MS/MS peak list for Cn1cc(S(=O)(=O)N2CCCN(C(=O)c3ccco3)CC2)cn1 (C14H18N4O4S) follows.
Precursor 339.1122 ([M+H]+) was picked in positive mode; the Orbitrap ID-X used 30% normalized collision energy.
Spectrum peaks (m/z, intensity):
low abundance, <5%: 257.0590 [C10H13N2O4S+] | less abundant, 5-30%: 145.0062 [C4H5N2O2S+]; 339.1122 [C14H19N4O4S+] | abundant, >30%: 95.0123 [C5H3O2+]; 109.0392
